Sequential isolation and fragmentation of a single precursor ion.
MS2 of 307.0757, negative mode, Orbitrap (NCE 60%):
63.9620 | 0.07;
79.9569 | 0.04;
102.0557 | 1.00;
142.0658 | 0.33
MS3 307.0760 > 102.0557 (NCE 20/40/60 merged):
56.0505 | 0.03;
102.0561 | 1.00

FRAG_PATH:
C14H15N2O4S- -(C10H7NO2S)-> C4H8NO2-
adduct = [M-H]-
formula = C14H16N2O4S
smiles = CC(C(=O)O)N(C)S(=O)(=O)Cc1cccc2cccnc12
